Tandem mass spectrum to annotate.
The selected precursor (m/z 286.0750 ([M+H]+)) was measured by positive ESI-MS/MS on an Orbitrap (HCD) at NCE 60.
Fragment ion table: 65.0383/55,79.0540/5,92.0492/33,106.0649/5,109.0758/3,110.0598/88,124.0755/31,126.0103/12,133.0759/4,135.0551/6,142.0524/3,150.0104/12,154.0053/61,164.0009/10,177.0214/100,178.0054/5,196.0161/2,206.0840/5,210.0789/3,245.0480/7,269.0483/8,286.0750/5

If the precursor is [M+H]+, then M = 286.0750 - 1.0073 = 285.0677 Da.
Formula: C15H12ClN3O, +2.9 ppm, RDBE 11 (one of 15 candidates at 5 ppm).
Here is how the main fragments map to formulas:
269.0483 C15H10ClN2O+, loss of ammonia (H3N)
178.0054 C9H5ClNO+, loss of C6H8N2
177.0214 C9H6ClN2+, loss of C6H7NO
133.0759 C8H9N2+, loss of C7H4ClNO
92.0492 C6H6N+, loss of C9H7ClN2O
Explained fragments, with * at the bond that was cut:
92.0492 *c1ccc(C)cn1
Compound: Cc1ccc(-n2c(C)nc3cc(Cl)ccc3c2=O)nc1; Formula: C15H12ClN3O
